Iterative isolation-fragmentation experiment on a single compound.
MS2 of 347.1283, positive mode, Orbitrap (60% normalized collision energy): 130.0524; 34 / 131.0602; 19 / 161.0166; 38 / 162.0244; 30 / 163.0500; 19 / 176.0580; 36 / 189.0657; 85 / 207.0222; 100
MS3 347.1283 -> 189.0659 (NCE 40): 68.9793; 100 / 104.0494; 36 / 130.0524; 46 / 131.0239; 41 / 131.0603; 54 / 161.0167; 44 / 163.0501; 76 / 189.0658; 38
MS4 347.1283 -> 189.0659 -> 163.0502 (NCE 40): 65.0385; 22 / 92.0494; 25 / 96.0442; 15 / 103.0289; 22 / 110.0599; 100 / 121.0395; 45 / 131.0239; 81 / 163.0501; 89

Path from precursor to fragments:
C15H19N6O2S+ -(C5H10N4S)-> C10H9N2O2+ -(C2H2)-> C8H7N2O2+
{"adduct": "[M+H]+", "formula": "C15H18N6O2S", "smiles": "COC(=O)c1cccn2cc(CSc3nnnn3C(C)(C)C)nc12"}
